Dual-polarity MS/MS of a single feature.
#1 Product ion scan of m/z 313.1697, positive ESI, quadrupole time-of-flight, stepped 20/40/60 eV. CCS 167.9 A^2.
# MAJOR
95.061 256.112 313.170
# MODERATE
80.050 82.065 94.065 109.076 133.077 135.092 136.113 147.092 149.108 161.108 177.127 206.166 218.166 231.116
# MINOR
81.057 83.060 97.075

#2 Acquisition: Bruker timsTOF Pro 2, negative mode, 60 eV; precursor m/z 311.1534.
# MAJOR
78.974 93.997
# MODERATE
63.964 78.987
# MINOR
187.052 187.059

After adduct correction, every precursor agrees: 312.1624 from 313.1697 as [M+H]+, 312.1607 from 311.1534 as [M-H]-.
Question: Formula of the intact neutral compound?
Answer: C14H24N4O2S
Question: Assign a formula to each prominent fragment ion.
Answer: from the [M+H]+ precursor, 256.112 C11H18N3O2S+, 218.166 C13H20N3+, 149.108 C9H13N2+, 135.092 C8H11N2+, 95.061 C5H7N2+
Question: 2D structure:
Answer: Cn1nccc1C1C(CNS(C)(=O)=O)CCCN1C1CC1
